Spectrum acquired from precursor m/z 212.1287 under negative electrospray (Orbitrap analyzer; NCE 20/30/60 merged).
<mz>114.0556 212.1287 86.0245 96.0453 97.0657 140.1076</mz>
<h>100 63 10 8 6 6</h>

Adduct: [M-H]-
Neutral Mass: 213.1365
Formula: C11H19NO3
Groups: carboxylic acid, amide
Smiles: CC(C)(C)CC(=O)NC1(C(=O)O)CCC1
